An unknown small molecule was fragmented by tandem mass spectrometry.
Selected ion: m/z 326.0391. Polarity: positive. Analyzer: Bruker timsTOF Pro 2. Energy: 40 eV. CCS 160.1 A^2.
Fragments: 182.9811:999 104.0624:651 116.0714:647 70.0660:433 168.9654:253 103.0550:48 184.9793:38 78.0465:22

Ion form [M+H]+; neutral M computed as 326.0391 - 1.0073 = 325.0318.
Allowing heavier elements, C14H16BrNO3 fits at +1.4 ppm (RDBE 7).
The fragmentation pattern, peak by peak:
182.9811 C8H8Br+, loss of C6H9NO3
168.9654 C7H6Br+, loss of C7H11NO3
116.0714 C5H10NO2+, loss of C9H7BrO
104.0624 C8H8+, loss of C6H9BrNO3
103.0550 C8H7+, loss of C6H10BrNO3
70.0660 C4H8N+, loss of C10H9BrO3; pyrrolinium (proline/pyrrolidine immonium)
Fragment-to-structure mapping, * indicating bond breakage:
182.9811 *CCc1cccc(Br)c1
168.9654 *Cc1cccc(Br)c1
116.0714 *N1CCCC1C(=O)O
104.0624 *CCc1cccc(*)c1
The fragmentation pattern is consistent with O=C(O)C1CCCN1C(=O)CCc1cccc(Br)c1, formula C14H16BrNO3.
